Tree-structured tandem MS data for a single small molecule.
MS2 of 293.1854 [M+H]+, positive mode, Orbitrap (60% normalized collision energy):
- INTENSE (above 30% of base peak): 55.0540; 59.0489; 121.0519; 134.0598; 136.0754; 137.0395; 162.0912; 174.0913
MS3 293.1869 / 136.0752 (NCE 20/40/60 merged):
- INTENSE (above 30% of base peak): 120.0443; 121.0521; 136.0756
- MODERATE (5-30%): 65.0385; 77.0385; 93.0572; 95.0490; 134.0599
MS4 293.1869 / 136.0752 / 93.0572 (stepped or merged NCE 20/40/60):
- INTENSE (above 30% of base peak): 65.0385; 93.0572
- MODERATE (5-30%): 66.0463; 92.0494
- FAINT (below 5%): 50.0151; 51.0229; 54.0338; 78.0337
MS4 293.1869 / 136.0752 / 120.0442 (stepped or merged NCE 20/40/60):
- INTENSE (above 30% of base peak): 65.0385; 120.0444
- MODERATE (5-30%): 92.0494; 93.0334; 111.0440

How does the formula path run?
C16H25N2O3+, minus C8H15NO2 gives C8H10NO+, minus C2H3O gives C6H7N+
C16H25N2O3+, minus C8H15NO2 gives C8H10NO+, minus CH4 gives C7H6NO+
Formula: C16H24N2O3
Smiles: COc1ccccc1N1CCC(NC(=O)C(C)OC)CC1
